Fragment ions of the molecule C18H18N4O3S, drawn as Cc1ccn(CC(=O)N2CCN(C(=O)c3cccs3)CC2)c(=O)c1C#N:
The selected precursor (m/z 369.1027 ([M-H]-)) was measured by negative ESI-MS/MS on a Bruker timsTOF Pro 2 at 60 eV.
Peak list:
173.038 = 2, 145.041 = 38 [C8H5N2O-], 132.033 = 100 [C7H4N2O-], 119.026 = 5 [C6H3N2O-], 118.030 = 28 [C7H4NO-]
117.045 = 15 [C7H5N2-], 105.022 = 8, 104.038 = 15 [C6H4N2-], 90.035 = 3 [C6H4N-], 89.014 = 35 [C5HN2-]
Collision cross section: 182.2
